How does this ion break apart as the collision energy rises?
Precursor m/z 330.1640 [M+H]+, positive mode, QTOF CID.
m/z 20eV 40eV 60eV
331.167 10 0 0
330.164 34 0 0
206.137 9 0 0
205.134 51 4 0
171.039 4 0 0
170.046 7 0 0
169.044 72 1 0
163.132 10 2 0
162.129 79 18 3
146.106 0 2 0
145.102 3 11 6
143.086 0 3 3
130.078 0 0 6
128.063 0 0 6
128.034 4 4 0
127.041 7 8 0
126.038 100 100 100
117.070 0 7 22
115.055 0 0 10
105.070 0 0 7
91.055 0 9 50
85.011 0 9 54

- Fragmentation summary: 205.134 C12H17N2O+; 169.044 C7H9N2OS+; 162.129 C11H16N+; 145.102 C11H13+; 126.038 C6H8NS+; 117.070 C9H9+; 115.055 C9H7+; 91.055 C7H7+
- Anyone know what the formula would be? C18H23N3OS
- Which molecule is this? 3-benzyl-N-[1-(2-methyl-1,3-thiazol-4-yl)ethyl]pyrrolidine-1-carboxamide
- Identify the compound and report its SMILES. Cc1nc(C(C)NC(=O)N2CCC(Cc3ccccc3)C2)cs1
